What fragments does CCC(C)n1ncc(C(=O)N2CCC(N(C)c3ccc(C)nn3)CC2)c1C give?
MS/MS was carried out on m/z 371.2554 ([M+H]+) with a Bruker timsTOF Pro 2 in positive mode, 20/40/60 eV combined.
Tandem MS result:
[109.040, 100] (C5H5N2O+)
[124.087, 3] (C6H10N3+)
[165.103, 54] (C9H13N2O+)
[233.140, 6] (C12H17N4O+)
[371.256, 44] (C20H31N6O+)
Collision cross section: 197.5
